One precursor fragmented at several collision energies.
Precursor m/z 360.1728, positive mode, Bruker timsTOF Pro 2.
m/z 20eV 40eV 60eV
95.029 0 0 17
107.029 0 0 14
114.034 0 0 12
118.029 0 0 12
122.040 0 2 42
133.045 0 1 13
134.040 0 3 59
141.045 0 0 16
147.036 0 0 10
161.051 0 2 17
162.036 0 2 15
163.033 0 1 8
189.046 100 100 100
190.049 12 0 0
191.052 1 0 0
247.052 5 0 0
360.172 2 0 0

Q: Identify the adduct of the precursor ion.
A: [M+H]+
Q: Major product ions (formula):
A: 189.046 C10H6FN2O+, 161.051 C9H6FN2+, 141.045 C9H5N2+, 95.029 C6H4F+
Q: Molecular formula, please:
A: C19H22FN3O3
Q: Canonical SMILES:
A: O=C(COC(=O)c1cnn(-c2ccccc2F)c1)NC1CCCCCC1
